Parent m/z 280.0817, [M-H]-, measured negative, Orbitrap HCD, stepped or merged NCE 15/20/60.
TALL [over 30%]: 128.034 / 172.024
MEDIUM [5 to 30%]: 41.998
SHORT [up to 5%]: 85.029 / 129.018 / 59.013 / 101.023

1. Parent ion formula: C13H14NO6-
2. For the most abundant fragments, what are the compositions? 172.024 C6H6NO5-, 128.034 C5H6NO3-, 85.029 C4H5O2-, 41.998 CNO-
3. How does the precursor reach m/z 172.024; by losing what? C7H8O
4. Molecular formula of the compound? C13H15NO6
5. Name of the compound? N-[(Benzyloxy)carbonyl]glutamic acid
6. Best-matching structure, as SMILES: O=C(O)CCC(NC(=O)OCc1ccccc1)C(=O)O
